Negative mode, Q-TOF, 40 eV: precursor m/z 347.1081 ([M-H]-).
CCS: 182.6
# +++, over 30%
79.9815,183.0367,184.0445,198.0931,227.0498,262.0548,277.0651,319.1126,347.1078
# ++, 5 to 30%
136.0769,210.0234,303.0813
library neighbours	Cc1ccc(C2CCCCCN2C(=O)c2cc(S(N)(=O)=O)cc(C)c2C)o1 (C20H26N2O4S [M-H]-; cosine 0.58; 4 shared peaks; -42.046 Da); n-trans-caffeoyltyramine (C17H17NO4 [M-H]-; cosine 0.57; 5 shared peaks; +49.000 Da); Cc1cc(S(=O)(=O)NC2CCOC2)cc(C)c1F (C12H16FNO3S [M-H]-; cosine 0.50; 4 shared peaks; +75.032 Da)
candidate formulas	C17H20N2O4S (+2.9 ppm), C15H22F2N2OS2 (+3.5 ppm), C12H18ClF5N4 (+3.9 ppm), C9H25ClN6O2S2 (-4.4 ppm); 95 CHNOPSFCl formulas within 10 ppm
formula	C17H20N2O4S
fragments	319.1126 C16H19N2O3S-; 277.0651 C13H13N2O3S-; 262.0548 C13H12NO3S-; 227.0498 C9H11N2O3S-; 198.0931 C13H12NO-; 184.0445 C8H10NO2S-; 183.0367 C8H9NO2S-; 79.9815 H2NO2S-
groups	amide, sulfonamide, benzene ring, pyrrolidine, furan
smiles	Cc1cc(S(N)(=O)=O)cc(C(=O)N2CCCC2c2ccco2)c1C
